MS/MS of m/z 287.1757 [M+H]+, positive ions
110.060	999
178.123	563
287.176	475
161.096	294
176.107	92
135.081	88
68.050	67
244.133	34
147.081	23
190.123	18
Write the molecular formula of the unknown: C17H22N2O2. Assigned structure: COc1ccc2c(c1)CCCN(Cc1c(C)noc1C)C2. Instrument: Bruker timsTOF Pro 2. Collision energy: 20 eV. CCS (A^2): 169.3.
